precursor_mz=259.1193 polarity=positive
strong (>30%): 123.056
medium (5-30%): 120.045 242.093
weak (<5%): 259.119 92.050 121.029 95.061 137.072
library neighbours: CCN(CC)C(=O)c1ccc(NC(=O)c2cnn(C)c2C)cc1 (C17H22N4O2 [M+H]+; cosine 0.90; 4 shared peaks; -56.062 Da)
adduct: [M+H]+
formula: C13H14N4O2
fragments: 242.093 C13H12N3O2+, 123.056 C6H7N2O+, 120.045 C7H6NO+
rdbe: 9
smiles: Cc1[nH]nc(C(=O)Nc2ccc(C(N)=O)cc2)c1C
instrument: Bruker timsTOF Pro 2
collision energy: 20/40/60 eV combined
ccs: 164.5
